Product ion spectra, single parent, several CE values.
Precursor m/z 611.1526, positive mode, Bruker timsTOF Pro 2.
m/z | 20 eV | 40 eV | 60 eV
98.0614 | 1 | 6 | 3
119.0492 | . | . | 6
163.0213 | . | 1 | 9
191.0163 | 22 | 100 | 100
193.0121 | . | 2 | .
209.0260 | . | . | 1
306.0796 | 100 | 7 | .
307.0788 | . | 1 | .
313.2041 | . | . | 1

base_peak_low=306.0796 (C15H16NO4S+); base_peak_high=191.0163 (C10H7O2S+)
- Which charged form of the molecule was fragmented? [2M+H]+
- What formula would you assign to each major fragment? 306.0796 C15H16NO4S+; 191.0163 C10H7O2S+
- Formula: C15H15NO4S
- Please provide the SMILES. Cc1ccc(-c2ccc(C(=O)OCC3CCC(=O)N3)s2)o1
